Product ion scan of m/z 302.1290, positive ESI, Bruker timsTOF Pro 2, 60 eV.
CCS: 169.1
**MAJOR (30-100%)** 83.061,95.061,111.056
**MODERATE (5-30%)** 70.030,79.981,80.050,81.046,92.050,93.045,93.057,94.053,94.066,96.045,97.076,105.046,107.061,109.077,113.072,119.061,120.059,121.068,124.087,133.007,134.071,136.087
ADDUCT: [M+H]+
NEUTRAL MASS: 301.1209
CANDIDATE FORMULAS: C11H19N5O3S (+2.9 ppm), C8H18ClF2N7O (-4.0 ppm), C11H19F4N3S (-6.2 ppm); 33 CHNOPSFCl formulas within 10 ppm
FORMULA: C11H19N5O3S
PRECURSOR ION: C11H20N5O3S+
FRAGMENTS: 111.056 C5H7N2O+, 95.061 C5H7N2+, 83.061 C4H7N2+
SMILES: n1ccc(C2C(NS(=O)(=O)NCC)CC(=O)N2C)n1C
